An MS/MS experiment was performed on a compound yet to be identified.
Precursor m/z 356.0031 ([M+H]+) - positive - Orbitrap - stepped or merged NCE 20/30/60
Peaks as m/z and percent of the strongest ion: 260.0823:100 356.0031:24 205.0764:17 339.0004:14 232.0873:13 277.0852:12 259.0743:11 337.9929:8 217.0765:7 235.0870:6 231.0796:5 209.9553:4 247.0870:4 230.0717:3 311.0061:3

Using [M+H]+, the arithmetic 356.0031 - 1.0073 gives 354.9958 Da for M.
The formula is C16H10BrN3O2 (+0.5 ppm, RDBE 13).
Identify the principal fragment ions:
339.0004 C16H10BrN3O+, loss of HO
337.9929 C16H9BrN3O+, loss of water (H2O)
277.0852 C16H11N3O2+, loss of a bromine radical (Br)
260.0823 C16H10N3O+, loss of BrHO
259.0743 C16H9N3O+, loss of BrH2O
232.0873 C15H10N3+, loss of CHBrO2
231.0796 C15H9N3+, loss of CH2BrO2
217.0765 C15H9N2+, loss of CH2BrNO2
209.9553 C8H5BrNO+, loss of C8H6N2O
Solution: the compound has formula C16H10BrN3O2 and SMILES O=Nc1c(-c2c(O)[nH]c3cc(Br)ccc23)[nH]c2ccccc12.
